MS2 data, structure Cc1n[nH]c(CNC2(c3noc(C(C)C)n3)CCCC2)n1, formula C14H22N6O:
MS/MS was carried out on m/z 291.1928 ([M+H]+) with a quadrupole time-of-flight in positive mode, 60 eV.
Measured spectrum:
65.0383:4 67.0545:14 80.0495:5 82.0651:77 83.0726:25 84.0558:39 84.0807:31 96.0561:100 96.0811:13 109.0766:8 162.1032:10 179.1289:14
